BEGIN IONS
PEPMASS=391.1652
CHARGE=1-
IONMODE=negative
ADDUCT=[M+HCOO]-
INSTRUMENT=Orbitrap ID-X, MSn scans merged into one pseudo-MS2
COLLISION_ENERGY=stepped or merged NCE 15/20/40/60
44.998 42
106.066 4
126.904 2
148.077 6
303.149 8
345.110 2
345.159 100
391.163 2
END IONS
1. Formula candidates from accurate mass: C13H28ClFN2O5 (-0.2 ppm), C9H27ClN8O2S (+1.1 ppm), C22H22N2O2 (-3.3 ppm), C14H29ClF2N2OS (+3.7 ppm), C13H29F2N2O2PS (+4.2 ppm); 26 CHNOPSFCl formulas within 5 ppm
2. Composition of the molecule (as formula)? C22H22N2O2
3. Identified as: PLpro inhibitor
4. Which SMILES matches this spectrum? CC(=O)Nc1ccc(C)c(C(=O)NC(C)c2cccc3ccccc23)c1
